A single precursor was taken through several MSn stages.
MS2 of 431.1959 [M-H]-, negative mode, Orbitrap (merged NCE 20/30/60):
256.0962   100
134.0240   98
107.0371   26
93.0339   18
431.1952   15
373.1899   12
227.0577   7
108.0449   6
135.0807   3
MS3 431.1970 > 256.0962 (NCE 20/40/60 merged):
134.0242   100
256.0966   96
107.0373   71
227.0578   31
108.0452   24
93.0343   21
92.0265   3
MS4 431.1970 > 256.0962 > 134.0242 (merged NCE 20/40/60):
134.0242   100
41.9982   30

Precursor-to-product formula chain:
C26H27N2O4- -(C11H13NO)-> C15H14NO3- -(C8H10O)-> C7H4NO2-
Question: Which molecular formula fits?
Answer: C26H28N2O4
Question: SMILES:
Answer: CCOc1ccccc1NC(=O)c1ccc(OCC(=O)Nc2ccccc2C(C)C)cc1
